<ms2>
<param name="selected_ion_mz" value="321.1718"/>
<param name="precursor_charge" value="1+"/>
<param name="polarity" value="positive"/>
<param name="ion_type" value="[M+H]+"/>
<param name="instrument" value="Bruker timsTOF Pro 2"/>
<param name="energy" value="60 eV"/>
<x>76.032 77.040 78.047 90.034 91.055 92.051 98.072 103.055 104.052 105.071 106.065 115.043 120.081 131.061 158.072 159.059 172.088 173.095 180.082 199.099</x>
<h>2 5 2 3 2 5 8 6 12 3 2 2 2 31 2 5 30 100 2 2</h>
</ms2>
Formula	C19H20N4O
Fragments	172.088 C10H10N3+; 104.052 C7H6N+; 103.055 C8H7+; 98.072 C4H8N3+; 92.051 C6H6N+; 90.034 C6H4N+; 77.040 C6H5+
Rdbe	12
Smiles	Cc1ccc(C)c(NC(=O)c2ccc(-n3nc(C)nc3C)cc2)c1
